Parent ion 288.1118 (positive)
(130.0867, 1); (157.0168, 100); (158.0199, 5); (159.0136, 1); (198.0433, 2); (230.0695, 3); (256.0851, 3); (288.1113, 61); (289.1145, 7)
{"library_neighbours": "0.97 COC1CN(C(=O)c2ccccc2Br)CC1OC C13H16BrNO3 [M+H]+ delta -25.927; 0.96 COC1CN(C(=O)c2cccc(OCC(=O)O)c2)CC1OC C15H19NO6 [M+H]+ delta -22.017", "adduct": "[M+H]+", "neutral_mass": "287.1037", "candidate_formulas": "C13H13F4N3 (-0.1 ppm), C10H23ClNO4P (-2.8 ppm), C12H18ClN3O3 (+3.0 ppm), C12H21Cl2F2N (+9.1 ppm); 29 CHNOPSFCl formulas within 10 ppm", "formula": "C12H18ClN3O3", "neutral_losses": "CH4O (methanol) to 256.0851", "smiles": "COC1CN(C(=O)c2nn(C)c(C)c2Cl)CC1OC", "instrument": "Bruker timsTOF Pro 2", "collision_energy": "20 eV", "ccs": "162.4"}
